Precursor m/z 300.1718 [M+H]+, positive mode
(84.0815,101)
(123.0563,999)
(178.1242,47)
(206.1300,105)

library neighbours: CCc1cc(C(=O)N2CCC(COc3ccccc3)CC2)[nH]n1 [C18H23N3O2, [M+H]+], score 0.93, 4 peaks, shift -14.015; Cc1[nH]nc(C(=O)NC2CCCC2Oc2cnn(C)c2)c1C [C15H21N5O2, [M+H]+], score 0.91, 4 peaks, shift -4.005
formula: C17H21N3O2
fragments: 206.1300 C11H16N3O+, 178.1242 C11H16NO+, 123.0563 C6H7N2O+, 84.0815 C5H10N+
groups: amide; benzene ring; pyrrolidine; pyrazole
smiles: Cc1[nH]nc(C(=O)N2CCCC2COc2ccccc2)c1C
instrument: Bruker timsTOF Pro 2
collision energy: 40 eV
ccs: 172.6
